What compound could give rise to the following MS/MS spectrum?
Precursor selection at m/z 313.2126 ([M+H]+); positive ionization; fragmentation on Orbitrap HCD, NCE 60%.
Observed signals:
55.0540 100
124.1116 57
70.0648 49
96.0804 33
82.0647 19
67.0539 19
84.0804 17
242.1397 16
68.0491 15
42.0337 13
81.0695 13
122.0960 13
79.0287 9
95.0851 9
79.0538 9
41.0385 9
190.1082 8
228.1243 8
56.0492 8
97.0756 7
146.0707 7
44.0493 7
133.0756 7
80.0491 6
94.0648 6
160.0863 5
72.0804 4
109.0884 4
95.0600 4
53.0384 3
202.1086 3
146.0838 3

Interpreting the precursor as [M+H]+ gives M = 313.2126 - 1.0073, i.e. 312.2053 Da.
Neutral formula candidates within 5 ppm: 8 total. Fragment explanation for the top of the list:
C9H28N8O2S -0.9 ppm, 45%
C16H28N2O4 +1.3 ppm, 88%
C14H30F2N2OS +2.0 ppm, 42%
C17H24N6 -3.0 ppm, 100%
C10H29N6O3P +4.6 ppm, 44%
Annotation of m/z 146.0707 as C8H8N3+ requires C17H24N6; C16H28N2O4 cannot supply it.
Fragment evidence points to C17H24N6; deviation -3.0 ppm, 9 rings plus double bonds.
Going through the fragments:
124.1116 C8H14N+, loss of C9H11N5
96.0804 C6H10N+, loss of C11H15N5
82.0647 C5H8N+, loss of C12H17N5
70.0648 C4H8N+, loss of C13H17N5
55.0540 C4H7+, loss of C13H18N6
Annotation: Cc1cc(C)n(-c2ccc(NC3CCN(C4CC4)CC3)nn2)n1, C17H24N6
